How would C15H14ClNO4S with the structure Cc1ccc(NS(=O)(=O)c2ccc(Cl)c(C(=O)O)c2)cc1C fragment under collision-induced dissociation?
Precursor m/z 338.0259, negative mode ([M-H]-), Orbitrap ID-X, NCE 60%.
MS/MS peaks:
119.073 = 6.5 / 120.081 = 5.8 / 144.081 = 17.2
154.980 = 3.4 / 194.097 = 4.5 / 258.058 = 100.0
